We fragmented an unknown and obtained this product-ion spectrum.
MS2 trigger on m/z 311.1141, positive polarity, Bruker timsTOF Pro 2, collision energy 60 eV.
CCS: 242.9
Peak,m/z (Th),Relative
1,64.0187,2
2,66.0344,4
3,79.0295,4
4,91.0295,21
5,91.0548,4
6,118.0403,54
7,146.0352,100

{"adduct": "[M+H]+", "neutral_mass": "310.1066", "precursor_ion": "C16H15N4O3+", "fragments": "146.0352 C7H4N3O+, 118.0403 C6H4N3+, 91.0548 C7H7+", "diagnostic_ions": "91.0548 = benzyl/tropylium", "formula": "C16H14N4O3", "rdbe": "12", "groups": "amide; benzene ring; pyrazole; pyrimidine", "smiles": "O=C(NCCc1ccc2c(c1)OCO2)c1cnn2cccnc12"}
